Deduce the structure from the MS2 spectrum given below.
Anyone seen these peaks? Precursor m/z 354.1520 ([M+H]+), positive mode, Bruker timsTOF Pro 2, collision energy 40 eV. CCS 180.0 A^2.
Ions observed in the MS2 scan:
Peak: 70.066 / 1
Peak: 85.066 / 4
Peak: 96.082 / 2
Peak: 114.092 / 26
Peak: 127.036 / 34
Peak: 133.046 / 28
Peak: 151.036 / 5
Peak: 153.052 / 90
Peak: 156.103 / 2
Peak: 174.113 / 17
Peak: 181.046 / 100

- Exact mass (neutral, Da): 353.1439
- Deduce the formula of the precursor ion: C18H22F2NO4+
- Fragment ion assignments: 181.046 C10H7F2O+; 174.113 C8H16NO3+; 153.052 C9H7F2+; 127.036 C7H5F2+; 114.092 C6H12NO+
- What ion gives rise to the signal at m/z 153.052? C9H7F2+
- What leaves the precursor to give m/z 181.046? C8H15NO3
- Which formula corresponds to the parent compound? C18H21F2NO4
- Rings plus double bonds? 8
- Substructures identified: carboxylic acid; amide; benzene ring; aryl fluoride
- SMILES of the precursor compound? O=C(O)CCN(CC1CCCO1)C(=O)C1CC1c1c(F)cccc1F
